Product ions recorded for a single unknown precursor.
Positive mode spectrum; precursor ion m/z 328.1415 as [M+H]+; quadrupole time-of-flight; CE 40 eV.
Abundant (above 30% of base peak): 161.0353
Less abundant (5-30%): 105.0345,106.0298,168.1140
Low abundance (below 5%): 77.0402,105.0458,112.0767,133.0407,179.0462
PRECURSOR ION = C16H18N5O3+
FORMULA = C16H17N5O3
NAME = 1-[5-(furan-2-yl)-1H-pyrazole-3-carbonyl]-4-(3-methyl-1,2,4-oxadiazol-5-yl)piperidine
SMILES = Cc1noc(C2CCN(C(=O)c3cc(-c4ccco4)[nH]n3)CC2)n1
